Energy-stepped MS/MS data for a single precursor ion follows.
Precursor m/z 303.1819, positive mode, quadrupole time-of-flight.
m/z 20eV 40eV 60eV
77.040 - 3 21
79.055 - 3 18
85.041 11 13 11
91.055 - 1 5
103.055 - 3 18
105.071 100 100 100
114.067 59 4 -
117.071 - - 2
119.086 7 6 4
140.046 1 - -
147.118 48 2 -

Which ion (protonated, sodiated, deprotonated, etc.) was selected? [M+H]+
Formula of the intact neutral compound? C16H22N4O2
Propose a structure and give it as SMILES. o1nc(C)nc1CNC(=O)NCc1ccccc1CC(C)C
